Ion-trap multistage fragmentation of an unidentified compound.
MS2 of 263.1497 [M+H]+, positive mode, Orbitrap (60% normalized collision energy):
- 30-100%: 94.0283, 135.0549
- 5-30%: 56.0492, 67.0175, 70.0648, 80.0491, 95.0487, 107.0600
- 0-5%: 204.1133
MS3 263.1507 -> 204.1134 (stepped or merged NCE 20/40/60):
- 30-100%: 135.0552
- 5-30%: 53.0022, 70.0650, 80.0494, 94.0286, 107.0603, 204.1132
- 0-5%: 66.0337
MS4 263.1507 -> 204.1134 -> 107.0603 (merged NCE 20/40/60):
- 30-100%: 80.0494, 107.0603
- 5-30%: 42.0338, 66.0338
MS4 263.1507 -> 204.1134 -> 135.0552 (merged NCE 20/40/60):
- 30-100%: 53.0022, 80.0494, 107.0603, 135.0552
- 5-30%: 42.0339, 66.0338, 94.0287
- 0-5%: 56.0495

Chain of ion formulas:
C13H19N4O2+ -(C2H5NO)-> C11H14N3O+ -(C5H7NO)-> C6H7N2+
C13H19N4O2+ -(C2H5NO)-> C11H14N3O+ -(C4H7N)-> C7H7N2O+
Which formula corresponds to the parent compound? C13H18N4O2. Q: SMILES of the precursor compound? Cc1ncc(C(=O)NC2(CC(N)=O)CCC2)c(C)n1.
